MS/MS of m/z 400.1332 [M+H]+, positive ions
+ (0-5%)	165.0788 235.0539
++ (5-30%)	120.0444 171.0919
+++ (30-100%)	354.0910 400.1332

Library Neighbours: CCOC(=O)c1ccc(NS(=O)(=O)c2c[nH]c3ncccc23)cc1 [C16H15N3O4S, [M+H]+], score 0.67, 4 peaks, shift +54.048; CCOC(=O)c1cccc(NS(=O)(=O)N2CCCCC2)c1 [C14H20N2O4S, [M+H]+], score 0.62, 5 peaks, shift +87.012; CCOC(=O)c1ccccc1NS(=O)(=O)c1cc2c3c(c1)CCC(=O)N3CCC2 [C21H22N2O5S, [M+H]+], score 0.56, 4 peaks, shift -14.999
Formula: C20H21N3O4S
Fragments: 354.0910 C18H16N3O3S+, 171.0919 C11H11N2+, 120.0444 C7H6NO+
Rdbe: 12
Class: Azoles / Pyrazoles
Smiles: CCOC(=O)c1cccc(NS(=O)(=O)c2cc(-c3cc(C)[nH]n3)ccc2C)c1
Name: ETHYL 3-[2-METHYL-5-(3-METHYL-1H-PYRAZOL-5-YL)BENZENESULFONAMIDO]BENZOATE
Instrument: Orbitrap ID-X
Collision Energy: NCE 20%
